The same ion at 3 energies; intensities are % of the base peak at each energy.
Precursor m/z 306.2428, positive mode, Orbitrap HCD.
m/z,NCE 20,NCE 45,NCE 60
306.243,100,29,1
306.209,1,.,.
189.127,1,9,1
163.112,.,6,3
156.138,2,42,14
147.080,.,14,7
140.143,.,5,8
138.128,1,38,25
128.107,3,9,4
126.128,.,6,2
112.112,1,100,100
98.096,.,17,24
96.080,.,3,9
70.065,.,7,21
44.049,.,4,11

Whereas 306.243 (C19H32NO2+) is the most intense fragment under gentle conditions, 112.112 (C7H14N+) prevails under harsh ones.
Question: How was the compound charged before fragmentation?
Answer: [M+H]+
Question: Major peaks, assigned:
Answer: 156.138 C9H18NO+, 147.080 C10H11O+, 138.128 C9H16N+, 112.112 C7H14N+, 98.096 C6H12N+, 70.065 C4H8N+, 44.049 C2H6N+
Question: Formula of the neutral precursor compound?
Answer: C19H31NO2
Question: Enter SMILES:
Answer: Cc1ccc(C(C)C)c(OCC(O)CN2CCC(C)CC2)c1
